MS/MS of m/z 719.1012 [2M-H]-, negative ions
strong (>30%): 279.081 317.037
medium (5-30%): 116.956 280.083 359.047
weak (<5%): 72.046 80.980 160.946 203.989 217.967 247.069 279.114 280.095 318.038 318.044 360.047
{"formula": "C14H17ClN2O5S", "groups": "carboxylic acid; amide; morpholine; thiophene; aryl chloride", "smiles": "CC(=O)N(CC(=O)O)CC1CN(C(=O)c2ccc(Cl)s2)CCO1", "name": "2-(N-{[4-(5-chlorothiophene-2-carbonyl)morpholin-2-yl]methyl}acetamido)acetic acid", "instrument": "Bruker timsTOF Pro 2", "collision_energy": "60 eV", "ccs": "248.1"}
